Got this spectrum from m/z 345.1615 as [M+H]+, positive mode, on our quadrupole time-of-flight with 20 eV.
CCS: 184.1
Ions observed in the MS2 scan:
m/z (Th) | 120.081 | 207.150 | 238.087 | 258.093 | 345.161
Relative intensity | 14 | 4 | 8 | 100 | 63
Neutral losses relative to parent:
C4H9NO (morpholine) to 258.093
What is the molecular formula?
C19H21FN2O3
Can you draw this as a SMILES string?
Cc1ccc(CN2CCOCC2)cc1NC(=O)c1c(O)cccc1F
